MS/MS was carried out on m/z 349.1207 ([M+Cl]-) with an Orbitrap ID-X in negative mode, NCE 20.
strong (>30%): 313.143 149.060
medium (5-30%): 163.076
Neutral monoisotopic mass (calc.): 314.1518. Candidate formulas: C19H22O4 (-1.6 ppm), C20H23FS (+2.7 ppm), C14H25F3O2S (-4.6 ppm), C13H28Cl2N2O2 (-4.7 ppm); 19 CHNOPSFCl formulas within 5 ppm. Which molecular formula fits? C19H22O4. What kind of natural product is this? Shikimates and Phenylpropanoids; Diarylheptanoids. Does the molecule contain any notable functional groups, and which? ketone, phenol, alcohol, benzene ring. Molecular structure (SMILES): c1cc(O)ccc1CCC(=O)CC(O)CCc1ccc(O)cc1. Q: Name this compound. Platyphyllonol.
